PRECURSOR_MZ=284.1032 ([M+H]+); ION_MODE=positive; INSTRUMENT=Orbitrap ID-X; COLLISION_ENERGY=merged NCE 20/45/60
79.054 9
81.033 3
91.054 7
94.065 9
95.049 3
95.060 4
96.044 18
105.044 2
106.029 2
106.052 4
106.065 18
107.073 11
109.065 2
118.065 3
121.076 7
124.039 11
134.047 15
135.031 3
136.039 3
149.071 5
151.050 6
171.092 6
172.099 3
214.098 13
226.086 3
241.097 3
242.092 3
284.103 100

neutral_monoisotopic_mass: 283.0957. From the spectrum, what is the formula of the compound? C15H13N3O3. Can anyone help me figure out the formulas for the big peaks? 242.092 C13H12N3O2+, 91.054 C7H7+, 79.054 C6H7+. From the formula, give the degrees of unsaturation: 11. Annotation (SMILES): Cc1ccc(-n2c(-c3ccc(O)cc3O)n[nH]c2=O)cc1.
